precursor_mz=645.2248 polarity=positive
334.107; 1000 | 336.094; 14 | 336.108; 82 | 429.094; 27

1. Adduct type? [2M+Na]+
2. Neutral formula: C15H21NO4S
3. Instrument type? Bruker timsTOF Pro 2
4. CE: stepped 20/40/60 eV
5. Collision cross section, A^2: 234.8
